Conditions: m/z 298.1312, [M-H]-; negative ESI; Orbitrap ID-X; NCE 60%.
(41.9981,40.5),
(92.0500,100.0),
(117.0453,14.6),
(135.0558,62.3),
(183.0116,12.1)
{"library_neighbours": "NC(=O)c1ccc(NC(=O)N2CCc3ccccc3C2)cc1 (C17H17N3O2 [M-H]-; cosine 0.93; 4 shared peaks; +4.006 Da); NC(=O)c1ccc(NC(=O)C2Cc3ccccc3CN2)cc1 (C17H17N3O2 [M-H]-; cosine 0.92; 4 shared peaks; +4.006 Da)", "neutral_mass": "299.1382", "formula": "C15H17N5O2", "diagnostic_ions": "41.9981 = cyanate", "smiles": "Cn1nnc2c1CC(C(=O)Nc1ccc(C(N)=O)cc1)CC2"}
